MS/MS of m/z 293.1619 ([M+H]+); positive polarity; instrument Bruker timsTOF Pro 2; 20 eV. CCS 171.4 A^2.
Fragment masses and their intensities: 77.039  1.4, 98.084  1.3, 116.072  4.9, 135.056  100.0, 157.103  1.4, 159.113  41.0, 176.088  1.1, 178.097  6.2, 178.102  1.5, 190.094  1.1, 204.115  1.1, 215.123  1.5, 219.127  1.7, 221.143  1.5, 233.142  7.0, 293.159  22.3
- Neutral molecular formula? C14H20N4O3
- Structure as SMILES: COCC(=O)N1CCN(C(=O)c2cc(C3CC3)[nH]n2)CC1
